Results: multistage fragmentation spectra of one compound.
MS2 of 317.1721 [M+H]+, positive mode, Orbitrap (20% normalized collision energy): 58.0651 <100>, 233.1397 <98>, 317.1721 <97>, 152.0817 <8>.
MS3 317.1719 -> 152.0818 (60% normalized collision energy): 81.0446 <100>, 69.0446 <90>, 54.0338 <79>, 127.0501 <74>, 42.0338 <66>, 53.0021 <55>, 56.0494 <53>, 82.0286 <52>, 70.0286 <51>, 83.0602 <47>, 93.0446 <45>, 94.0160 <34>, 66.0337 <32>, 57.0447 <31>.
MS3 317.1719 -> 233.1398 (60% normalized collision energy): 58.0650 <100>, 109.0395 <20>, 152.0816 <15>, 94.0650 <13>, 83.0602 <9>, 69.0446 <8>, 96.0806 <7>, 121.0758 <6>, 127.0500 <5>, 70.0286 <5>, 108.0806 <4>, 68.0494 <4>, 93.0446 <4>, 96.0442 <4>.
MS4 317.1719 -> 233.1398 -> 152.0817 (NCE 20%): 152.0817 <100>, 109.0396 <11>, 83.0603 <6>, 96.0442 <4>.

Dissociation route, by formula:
C15H21N6O2+ -(C8H11N3O)-> C7H10N3O+
C15H21N6O2+ -(C3H4N2O)-> C12H17N4O+ -(C5H7N)-> C7H10N3O+
Formula: C15H20N6O2
Smiles: COc1ccnc(N2CC3CN(Cc4nc(C)no4)CC3C2)n1
